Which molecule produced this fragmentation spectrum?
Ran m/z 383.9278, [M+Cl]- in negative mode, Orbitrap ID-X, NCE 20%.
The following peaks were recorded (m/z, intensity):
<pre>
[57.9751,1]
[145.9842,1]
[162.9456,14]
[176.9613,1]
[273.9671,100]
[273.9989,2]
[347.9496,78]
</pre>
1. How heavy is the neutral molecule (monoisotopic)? 348.9580
2. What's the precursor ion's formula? C11H9Cl2FN3OS3-
3. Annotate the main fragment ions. 347.9496 C11H8ClFN3OS3-
4. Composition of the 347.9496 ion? C11H8ClFN3OS3-
5. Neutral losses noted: ClH (hydrogen chloride) to 347.9496
6. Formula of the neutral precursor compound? C11H9ClFN3OS3
7. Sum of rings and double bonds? 8
8. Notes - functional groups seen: amide, thioether, benzene ring, aryl fluoride, aryl chloride
9. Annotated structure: CSc1nsc(SCC(=O)Nc2ccc(F)c(Cl)c2)n1
